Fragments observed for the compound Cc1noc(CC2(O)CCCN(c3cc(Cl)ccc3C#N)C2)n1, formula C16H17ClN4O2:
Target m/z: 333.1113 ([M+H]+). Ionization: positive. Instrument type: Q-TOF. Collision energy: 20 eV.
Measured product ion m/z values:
231.0691;100 = C13H12ClN2+
315.1013;99 = C16H16ClN4O+
333.1119;19 = C16H18ClN4O2+
246.0798;18 = C13H13ClN3+
257.0483;18
205.0536;6 = C11H10ClN2+
287.1061;5 = C15H16ClN4+
151.0879;5
217.0538;4 = C12H10ClN2+
274.0744;4 = C14H13ClN3O+
298.0745;3 = C16H13ClN3O+
165.0222;3 = C8H6ClN2+
229.0533;2 = C13H10ClN2+
Ion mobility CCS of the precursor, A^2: 171.5
